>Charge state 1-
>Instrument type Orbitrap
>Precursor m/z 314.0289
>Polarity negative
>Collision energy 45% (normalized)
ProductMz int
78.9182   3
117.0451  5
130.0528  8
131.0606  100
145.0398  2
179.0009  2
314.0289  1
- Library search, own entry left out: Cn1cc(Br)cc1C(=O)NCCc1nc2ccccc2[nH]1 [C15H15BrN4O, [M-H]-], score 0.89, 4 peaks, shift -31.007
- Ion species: [M-H]-
- Determine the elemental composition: C15H14BrN3
- Title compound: 1H-benzimidazol-2-yl-N-(4-bromobenzyl)methanamine
- Structure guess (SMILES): Brc1ccc(CNCc2nc3ccccc3[nH]2)cc1
